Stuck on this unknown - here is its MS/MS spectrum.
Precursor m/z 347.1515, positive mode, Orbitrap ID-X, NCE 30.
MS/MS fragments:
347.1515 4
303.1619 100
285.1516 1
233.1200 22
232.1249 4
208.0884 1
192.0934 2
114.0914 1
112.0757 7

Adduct [M+H]+ -> M = 347.1515 - 1.0073 = 346.1442 Da
Accurate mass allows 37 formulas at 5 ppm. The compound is C17H19FN4O3 (+0.3 ppm, 10 rings plus double bonds).
Fragment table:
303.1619 C16H20FN4O+, loss of carbon dioxide (CO2)
233.1200 C12H14FN4+, loss of C5H6O3
112.0757 C6H10NO+, loss of C11H10FN3O2
Result: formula C17H19FN4O3, SMILES Fc1ccccc1Cc1nnc2n1CCN(C(=O)C(C)(C)C(=O)O)C2
